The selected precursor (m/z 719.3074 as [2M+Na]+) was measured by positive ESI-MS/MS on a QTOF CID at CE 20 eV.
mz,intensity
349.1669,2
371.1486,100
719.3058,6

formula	C20H20N4O2
precursor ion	C40H40N8NaO4+
